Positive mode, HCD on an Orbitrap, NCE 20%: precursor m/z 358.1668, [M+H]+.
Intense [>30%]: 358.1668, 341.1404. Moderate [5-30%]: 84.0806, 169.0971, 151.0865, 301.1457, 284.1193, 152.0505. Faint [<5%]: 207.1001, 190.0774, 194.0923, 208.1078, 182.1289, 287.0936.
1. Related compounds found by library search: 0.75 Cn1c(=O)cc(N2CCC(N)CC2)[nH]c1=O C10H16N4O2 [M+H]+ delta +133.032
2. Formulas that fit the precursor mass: C10H24FN7O4S (+0.2 ppm), C14H25F2NO7 (-1.1 ppm), C18H20FN5O2 (-1.6 ppm), C14H29Cl2N3O3 (+2.6 ppm), C19H24N3O2P (-3.1 ppm); 28 CHNOPSFCl formulas within 5 ppm
3. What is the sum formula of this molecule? C18H20FN5O2
4. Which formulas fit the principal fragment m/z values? 341.1404 C18H18FN4O2+; 301.1457 C16H18FN4O+; 84.0806 C5H10N+
5. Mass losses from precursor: H3N (ammonia) to 341.1404
6. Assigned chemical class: Benzenoids > Benzene and substituted derivatives > Benzonitriles
7. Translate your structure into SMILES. Cn1c(=O)cc(N2CCCC(N)C2)n(Cc2cc(F)ccc2C#N)c1=O
8. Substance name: Trelagliptin
